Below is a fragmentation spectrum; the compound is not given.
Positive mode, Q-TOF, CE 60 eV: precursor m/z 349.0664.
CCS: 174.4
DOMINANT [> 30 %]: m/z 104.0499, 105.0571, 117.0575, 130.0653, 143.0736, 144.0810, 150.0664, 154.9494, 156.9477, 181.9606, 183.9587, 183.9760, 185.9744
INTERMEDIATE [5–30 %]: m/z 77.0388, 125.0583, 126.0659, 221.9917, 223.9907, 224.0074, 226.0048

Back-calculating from [M+H]+, 349.0664 - 1.0073 yields a neutral mass of 348.0591 Da.
The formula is C15H17BrN4O (+1.6 ppm, RDBE 9).
Given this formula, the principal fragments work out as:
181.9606 C7H5BrN+, loss of C8H13N3O
154.9494 C6H4Br+, loss of C9H14N4O
150.0664 C7H8N3O+, loss of C8H10BrN
130.0653 C9H8N+, loss of C6H10BrN3O
117.0575 C8H7N+, loss of C7H11BrN3O
Pieces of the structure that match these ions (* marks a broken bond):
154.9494 *c1ccc(Br)cc1
Identified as 3-{[1-(4-bromophenyl)pyrrolidin-3-yl]amino}-1-methyl-1,2-dihydropyrazin-2-one (C15H17BrN4O); SMILES: Cn1ccnc(NC2CCN(c3ccc(Br)cc3)C2)c1=O
